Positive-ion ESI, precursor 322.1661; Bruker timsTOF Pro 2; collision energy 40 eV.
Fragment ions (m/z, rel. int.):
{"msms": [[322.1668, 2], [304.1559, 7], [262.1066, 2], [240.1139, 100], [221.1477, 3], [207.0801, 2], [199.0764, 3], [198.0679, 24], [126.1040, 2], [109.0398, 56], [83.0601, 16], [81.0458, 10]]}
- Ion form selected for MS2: [M+H]+
- Molecular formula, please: C18H19N5O
- Structural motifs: amide, benzene ring, imidazole
- Connectivity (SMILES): Cn1cncc1C(=O)Nc1ccccc1-c1ncc2n1CCCC2
